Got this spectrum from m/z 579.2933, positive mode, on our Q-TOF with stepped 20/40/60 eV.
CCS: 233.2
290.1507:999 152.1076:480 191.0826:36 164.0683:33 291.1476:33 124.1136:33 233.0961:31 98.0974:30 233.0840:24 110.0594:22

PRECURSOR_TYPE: [2M+H]+. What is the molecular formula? C15H19N3O3. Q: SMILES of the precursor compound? o1ccc(C(=O)N2CCC3C(CCC(=O)N3C3CC3)C2)n1.
